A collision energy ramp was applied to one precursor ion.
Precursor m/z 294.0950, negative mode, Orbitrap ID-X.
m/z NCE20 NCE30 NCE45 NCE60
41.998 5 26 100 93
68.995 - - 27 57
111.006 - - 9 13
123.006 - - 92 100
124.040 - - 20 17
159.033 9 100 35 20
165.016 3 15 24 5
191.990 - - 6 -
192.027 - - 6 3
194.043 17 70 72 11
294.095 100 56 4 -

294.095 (C12H15F3NO4-) rules the low-energy spectrum, and 123.006 (C7HF2-) rules the high-energy one.
adduct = [M-H]-
fragments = 159.033 C9H5NO2-; 124.040 C6H6NO2-; 123.006 C7HF2-; 111.006 C6HF2-; 68.995 CF3-; 41.998 CNO-
formula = C12H16F3NO4
smiles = CC(C)(C)OC(=O)N1CCC(=O)C(C(=O)C(F)(F)F)C1
